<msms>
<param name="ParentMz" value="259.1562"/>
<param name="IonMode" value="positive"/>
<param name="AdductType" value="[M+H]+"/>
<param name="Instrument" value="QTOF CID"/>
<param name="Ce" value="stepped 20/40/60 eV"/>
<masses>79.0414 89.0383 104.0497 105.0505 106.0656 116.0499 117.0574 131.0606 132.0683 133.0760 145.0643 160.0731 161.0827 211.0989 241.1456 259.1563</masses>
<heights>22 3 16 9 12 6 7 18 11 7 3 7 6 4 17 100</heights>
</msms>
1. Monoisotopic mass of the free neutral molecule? 258.1481
2. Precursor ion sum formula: C14H19N4O+
3. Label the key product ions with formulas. 241.1456 C14H17N4+, 211.0989 C12H11N4+, 161.0827 C8H9N4+, 79.0414 C5H5N+
4. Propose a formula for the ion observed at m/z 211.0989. C12H11N4+
5. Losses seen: H2O (water) to 241.1456
6. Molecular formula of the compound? C14H18N4O
7. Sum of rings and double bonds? 8
8. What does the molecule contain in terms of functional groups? amide, pyridine, pyrazole
9. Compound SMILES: CC(C)CCC(=O)Nc1cc(-c2ccncc2)n[nH]1
